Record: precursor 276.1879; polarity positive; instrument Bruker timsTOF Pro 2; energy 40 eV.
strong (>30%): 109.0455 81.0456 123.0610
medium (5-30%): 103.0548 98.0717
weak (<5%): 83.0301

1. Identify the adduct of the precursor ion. [M+H]+
2. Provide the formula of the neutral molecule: C16H22FN3
3. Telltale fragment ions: 109.0455 = fluorobenzyl
4. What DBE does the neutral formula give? 7
5. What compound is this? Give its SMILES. CC(C)(C)CC(NCc1ncc[nH]1)c1ccc(F)cc1
